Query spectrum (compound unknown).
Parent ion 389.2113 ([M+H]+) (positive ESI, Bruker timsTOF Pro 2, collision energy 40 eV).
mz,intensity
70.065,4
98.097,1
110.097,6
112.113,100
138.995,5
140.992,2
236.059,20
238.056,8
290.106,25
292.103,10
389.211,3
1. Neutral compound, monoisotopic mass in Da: 388.2030
2. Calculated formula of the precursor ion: C21H30ClN4O+
3. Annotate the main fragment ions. 290.106 C15H17ClN3O+, 236.059 C11H11ClN3O+, 112.113 C7H14N+, 110.097 C7H12N+, 70.065 C4H8N+
4. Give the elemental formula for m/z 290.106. C15H17ClN3O+
5. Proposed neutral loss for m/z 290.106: C6H13N
6. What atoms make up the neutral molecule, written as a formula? C21H29ClN4O
7. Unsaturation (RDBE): 9
8. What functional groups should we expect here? tertiary amine; benzene ring; piperidine; aryl chloride
9. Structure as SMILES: C1CCN(Cc2noc(-c3cccc(Cl)c3)n2)CC1CN1CCC(C)CC1
